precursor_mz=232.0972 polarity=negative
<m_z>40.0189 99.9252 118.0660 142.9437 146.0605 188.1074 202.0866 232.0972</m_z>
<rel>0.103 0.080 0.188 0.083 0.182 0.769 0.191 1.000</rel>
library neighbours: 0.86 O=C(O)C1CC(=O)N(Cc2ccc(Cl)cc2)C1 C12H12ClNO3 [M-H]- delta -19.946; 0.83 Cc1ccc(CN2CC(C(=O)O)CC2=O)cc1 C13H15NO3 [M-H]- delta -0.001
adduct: [M-H]-
formula: C13H15NO3
precursor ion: C13H14NO3-
neutral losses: CH2O (formaldehyde) to 202.0866; CO2 (carbon dioxide) to 188.1074
smiles: CC(c1ccccc1)N1CC(C(=O)O)CC1=O
instrument: Orbitrap ID-X
collision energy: 30% (normalized)
